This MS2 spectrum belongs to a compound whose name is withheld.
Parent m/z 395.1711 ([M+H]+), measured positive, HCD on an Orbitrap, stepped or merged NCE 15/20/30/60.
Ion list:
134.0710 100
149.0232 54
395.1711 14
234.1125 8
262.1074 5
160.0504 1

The [M+H]+ assignment implies a neutral mass of 395.1711 - 1.0073 = 394.1638 Da.
With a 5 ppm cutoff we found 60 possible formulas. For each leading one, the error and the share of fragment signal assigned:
C21H22N4O4 -0.7 ppm, 100%
C16H23ClN8O2 +1.5 ppm, 100%
C15H23N8O3P +1.9 ppm, 100%
C14H19FN10O3 +3.2 ppm, 100%
Coverage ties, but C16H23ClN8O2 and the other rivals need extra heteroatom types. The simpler C21H22N4O4 is right (-0.7 ppm; RDBE 13).
Main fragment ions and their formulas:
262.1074 C14H16NO4+, loss of C7H7N3
234.1125 C13H16NO3+, loss of C8H7N3O
149.0232 C8H5O3+, loss of C13H18N4O
134.0710 C7H8N3+, loss of C14H15NO4
Substructures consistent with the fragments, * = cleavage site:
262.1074 *C(=O)C(NC(=O)c1ccc2c(c1)OCO2)C(C)CC
234.1125 *C(NC(=O)c1ccc2c(c1)OCO2)C(C)CC
149.0232 *C(=O)c1ccc2c(c1)OCO2
134.0710 *Nc1nc2ccccc2[nH]1
Answer: N-(1H-1,3-BENZODIAZOL-2-YL)-2-[(2H-1,3-BENZODIOXOL-5-YL)FORMAMIDO]-3-METHYLPENTANAMIDE; C21H22N4O4; CCC(C)C(NC(=O)c1ccc2c(c1)OCO2)C(=O)Nc1nc2ccccc2[nH]1
